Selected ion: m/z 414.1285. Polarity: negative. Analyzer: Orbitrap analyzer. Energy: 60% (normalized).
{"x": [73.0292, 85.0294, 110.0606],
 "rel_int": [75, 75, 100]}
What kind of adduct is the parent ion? [M+Cl]-
Based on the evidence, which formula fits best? C14H25N3O9
Fragmentation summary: 110.0606 C6H8NO-, 85.0294 C4H5O2-, 73.0292 C3H5O2-
Structure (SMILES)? O(C1OC(C)C(N=C(N)C(=O)O)CC1N)C1C(O)C(O)C(O)C(O)C1O
Proper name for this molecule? Kasuminl
